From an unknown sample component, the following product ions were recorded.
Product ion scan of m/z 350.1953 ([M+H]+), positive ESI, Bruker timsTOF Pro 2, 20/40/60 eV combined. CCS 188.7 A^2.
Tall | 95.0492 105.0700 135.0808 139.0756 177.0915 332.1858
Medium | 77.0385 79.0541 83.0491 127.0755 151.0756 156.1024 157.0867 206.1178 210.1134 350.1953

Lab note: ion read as [M+H]+, so M = 350.1953 - 1.0073 = 349.1880 Da.
Q: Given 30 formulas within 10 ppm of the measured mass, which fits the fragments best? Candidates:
C13H28N5O4P +0.4 ppm, 87%
C12H24FN7O4 +1.8 ppm, 87%
C19H27NO5 -2.6 ppm, 100%
C12H27N7O3S -4.5 ppm, 87%
The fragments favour C19H27NO5 (-2.6 ppm; RDBE 7).
Fragment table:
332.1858 C19H26NO4+, loss of water (H2O)
177.0915 C11H13O2+, loss of C8H15NO3
151.0756 C9H11O2+, loss of C10H17NO3
139.0756 C8H11O2+, loss of C11H17NO3
135.0808 C9H11O+, loss of C10H17NO4
105.0700 C8H9+, loss of C11H19NO5
95.0492 C6H7O+, loss of C13H21NO4
Possible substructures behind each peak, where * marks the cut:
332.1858 *C(=O)C(CNC(=O)CCOc1cc(C)ccc1C)C1CCOCC1
177.0915 *C(=O)CCOc1cc(C)ccc1C
139.0756 *CC(C(*)=O)C1CCOCC1
135.0808 *COc1cc(C)ccc1C
Annotation: C1CC(C(CNC(=O)CCOc2cc(C)ccc2C)C(=O)O)CCO1, C19H27NO5
